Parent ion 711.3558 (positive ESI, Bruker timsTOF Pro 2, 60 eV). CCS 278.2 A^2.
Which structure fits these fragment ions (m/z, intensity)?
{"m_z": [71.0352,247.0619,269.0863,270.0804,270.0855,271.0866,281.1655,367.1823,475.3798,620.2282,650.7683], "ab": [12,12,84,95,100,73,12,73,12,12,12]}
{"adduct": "[2M+Na]+", "formula": "C18H24N4O3", "smiles": "Cn1nc(C(=O)NC2CC=CCC2)c(O)c1C(=O)NC1CC=CCC1"}
